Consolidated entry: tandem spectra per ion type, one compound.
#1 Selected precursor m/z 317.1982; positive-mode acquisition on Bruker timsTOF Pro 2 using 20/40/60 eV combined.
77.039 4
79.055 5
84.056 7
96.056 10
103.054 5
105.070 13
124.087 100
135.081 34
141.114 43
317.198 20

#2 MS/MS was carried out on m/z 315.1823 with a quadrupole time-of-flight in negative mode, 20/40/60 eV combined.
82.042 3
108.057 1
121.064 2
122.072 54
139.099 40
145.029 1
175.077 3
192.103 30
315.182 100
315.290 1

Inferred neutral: 316.1909 from 317.1982 as [M+H]+; 316.1896 from 315.1823 as [M-H]-
Candidate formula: C17H24N4O2. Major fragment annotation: from the [M-H]- precursor, 192.103 C11H14NO2-, 139.099 C6H11N4-, 122.072 C6H8N3-. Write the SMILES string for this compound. CCC(NC(=O)CC(C)c1cccc(OC)c1)c1nc(C)n[nH]1.
